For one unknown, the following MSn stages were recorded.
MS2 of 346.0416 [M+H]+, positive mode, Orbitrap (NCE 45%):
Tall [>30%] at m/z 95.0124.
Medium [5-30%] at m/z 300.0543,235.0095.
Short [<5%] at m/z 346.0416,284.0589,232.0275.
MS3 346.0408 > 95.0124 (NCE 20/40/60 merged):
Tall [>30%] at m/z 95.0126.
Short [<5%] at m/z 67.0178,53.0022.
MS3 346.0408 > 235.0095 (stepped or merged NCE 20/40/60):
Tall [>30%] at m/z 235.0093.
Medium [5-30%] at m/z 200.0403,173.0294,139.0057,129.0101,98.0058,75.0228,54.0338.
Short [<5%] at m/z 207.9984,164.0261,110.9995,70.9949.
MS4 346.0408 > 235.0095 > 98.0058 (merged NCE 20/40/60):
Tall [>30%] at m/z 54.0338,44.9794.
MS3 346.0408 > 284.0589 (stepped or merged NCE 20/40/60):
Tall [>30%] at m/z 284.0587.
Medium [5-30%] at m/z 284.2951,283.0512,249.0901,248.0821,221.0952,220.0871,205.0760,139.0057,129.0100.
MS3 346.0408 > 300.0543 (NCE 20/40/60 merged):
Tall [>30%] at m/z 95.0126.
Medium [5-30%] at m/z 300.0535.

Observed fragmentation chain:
C16H13ClN3O2S+ -(C11H10ClN3S)-> C5H3O2+
C16H13ClN3O2S+ -(C5H5NO2)-> C11H8ClN2S+
C16H13ClN3O2S+ -(CH2OS)-> C15H11ClN3O+
C16H13ClN3O2S+ -(CH2S)-> C15H11ClN3O2+
Question: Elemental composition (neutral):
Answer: C16H12ClN3O2S
Question: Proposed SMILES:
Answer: O=C(Nc1c2c(nn1-c1cccc(Cl)c1)CSC2)c1ccco1
